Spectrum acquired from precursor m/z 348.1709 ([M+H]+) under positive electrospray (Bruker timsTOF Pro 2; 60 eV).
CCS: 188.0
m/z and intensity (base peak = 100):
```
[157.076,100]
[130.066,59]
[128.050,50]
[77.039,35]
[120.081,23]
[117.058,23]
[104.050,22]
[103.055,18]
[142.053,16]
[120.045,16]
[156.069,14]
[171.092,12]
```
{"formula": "C21H21N3O2", "smiles": "CC1COc2ccccc2N1C(=O)CCc1cnn(-c2ccccc2)c1"}
